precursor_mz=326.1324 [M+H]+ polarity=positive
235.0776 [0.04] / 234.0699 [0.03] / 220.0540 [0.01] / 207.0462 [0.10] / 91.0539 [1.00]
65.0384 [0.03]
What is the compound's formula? C18H19N3OS. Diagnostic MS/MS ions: 91.0539 = benzyl/tropylium. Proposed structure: Cn1c(NCc2ccccc2)nc2sc3c(c2c1=O)CCCC3. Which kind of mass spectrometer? Orbitrap ID-X. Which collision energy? NCE 60%.
